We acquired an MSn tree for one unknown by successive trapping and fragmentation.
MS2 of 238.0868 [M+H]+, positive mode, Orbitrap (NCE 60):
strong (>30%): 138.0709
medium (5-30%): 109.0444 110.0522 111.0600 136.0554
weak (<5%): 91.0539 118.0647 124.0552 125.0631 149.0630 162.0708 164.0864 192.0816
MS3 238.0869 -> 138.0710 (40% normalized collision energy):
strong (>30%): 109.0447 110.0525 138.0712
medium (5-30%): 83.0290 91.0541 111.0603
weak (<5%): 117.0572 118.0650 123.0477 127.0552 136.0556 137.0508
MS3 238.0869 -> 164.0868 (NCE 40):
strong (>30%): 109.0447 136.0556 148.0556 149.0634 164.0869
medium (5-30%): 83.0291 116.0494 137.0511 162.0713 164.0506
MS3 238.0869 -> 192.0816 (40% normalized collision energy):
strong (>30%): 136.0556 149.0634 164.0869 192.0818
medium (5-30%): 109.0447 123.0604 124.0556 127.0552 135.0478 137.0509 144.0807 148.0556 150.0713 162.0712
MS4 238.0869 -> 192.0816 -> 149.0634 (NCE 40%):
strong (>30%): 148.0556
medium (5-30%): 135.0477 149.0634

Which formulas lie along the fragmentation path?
C12H13FNO3+ -(C4H4O3)-> C8H9FN+
C12H13FNO3+ -(C2H2O3)-> C10H11FN+
C12H13FNO3+ -(CH2O2)-> C11H11FNO+ -(C2H3O)-> C9H8FN+
Formula: C12H12FNO3
Smiles: Cc1cc(N2CC(C(=O)O)CC2=O)ccc1F
Name: 1-(4-fluoro-3-methylphenyl)-5-oxopyrrolidine-3-carboxylic acid
